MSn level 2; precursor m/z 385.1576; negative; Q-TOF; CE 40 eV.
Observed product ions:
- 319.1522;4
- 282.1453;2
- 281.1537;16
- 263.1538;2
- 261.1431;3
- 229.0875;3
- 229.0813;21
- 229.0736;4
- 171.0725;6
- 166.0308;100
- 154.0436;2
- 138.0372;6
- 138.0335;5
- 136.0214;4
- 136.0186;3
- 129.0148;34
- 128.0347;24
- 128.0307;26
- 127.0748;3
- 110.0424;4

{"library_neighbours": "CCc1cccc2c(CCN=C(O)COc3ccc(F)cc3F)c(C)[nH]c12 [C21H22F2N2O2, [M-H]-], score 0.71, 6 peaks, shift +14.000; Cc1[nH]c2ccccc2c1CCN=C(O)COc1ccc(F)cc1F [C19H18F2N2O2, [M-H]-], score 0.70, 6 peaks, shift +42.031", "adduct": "[M+HCOO]-", "neutral_mass": "340.1598", "formula": "C17H22F2N2O3", "fragments": "166.0308 C8H5FNO2-; 128.0347 C5H6NO3-", "groups": "amide, benzene ring, aryl fluoride", "smiles": "O=C(COc1cc(F)ccc1F)NCCNC(=O)C1CCCCC1"}
